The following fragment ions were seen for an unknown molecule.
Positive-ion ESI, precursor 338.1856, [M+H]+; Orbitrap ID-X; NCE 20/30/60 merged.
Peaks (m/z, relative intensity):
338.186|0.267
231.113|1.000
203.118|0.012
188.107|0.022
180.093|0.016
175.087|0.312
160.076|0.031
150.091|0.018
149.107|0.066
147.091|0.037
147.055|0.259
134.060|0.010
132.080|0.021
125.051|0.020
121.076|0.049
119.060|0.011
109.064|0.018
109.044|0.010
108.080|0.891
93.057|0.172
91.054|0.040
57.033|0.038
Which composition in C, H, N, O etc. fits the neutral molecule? C20H23N3O2
Report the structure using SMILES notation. CCC(=O)N1CCCc2ccc(NC(=O)Nc3cccc(C)c3)cc21
